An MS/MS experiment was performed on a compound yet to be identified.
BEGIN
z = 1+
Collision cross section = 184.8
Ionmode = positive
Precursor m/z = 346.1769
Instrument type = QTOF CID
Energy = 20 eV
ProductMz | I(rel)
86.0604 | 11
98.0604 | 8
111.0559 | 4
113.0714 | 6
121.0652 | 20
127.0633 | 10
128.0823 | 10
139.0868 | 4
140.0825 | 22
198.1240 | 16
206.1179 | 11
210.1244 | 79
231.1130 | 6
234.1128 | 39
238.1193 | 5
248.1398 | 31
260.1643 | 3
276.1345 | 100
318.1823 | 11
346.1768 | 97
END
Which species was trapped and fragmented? [M+H]+
Candidate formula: C18H23N3O4
Name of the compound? 2-(4-methylphenoxy)-1-{2-[5-(propan-2-yl)-1,2,4-oxadiazol-3-yl]morpholin-4-yl}ethan-1-one
What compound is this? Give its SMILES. Cc1ccc(OCC(=O)N2CCOC(c3noc(C(C)C)n3)C2)cc1
